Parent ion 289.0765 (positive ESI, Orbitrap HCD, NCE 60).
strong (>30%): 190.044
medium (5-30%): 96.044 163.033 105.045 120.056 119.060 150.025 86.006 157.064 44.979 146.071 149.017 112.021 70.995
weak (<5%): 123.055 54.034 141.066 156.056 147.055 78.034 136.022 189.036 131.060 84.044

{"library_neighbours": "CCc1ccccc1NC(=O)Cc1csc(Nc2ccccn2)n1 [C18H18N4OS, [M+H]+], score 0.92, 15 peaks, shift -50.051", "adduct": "[M+H]+", "neutral_mass": "288.0681", "formula": "C13H12N4O2S", "smiles": "O=C1CCC(=O)N1Cc1csc(Nc2ccccn2)n1"}
